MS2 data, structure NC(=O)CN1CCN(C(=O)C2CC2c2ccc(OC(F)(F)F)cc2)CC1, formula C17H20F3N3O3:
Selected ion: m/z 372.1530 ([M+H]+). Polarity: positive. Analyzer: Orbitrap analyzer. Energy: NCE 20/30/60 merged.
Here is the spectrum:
144.113 100 C6H14N3O+
115.054 84 C9H7+
229.047 63 C11H8F3O2+
99.091 50 C5H11N2+
372.152 43 C17H21F3N3O3+
209.041 25 C11H7F2O2+
327.131 14 C16H18F3N2O2+
239.043 14
161.060 13 C10H9O2+
171.055 10
133.065 8 C9H9O+
201.052 7 C10H8F3O+
70.065 6 C4H8N+
126.102 6 C6H12N3+
173.051 5
143.049 5 C10H7O+
135.060 5
163.055 4 C10H8FO+
56.049 4 C3H6N+
144.057 4
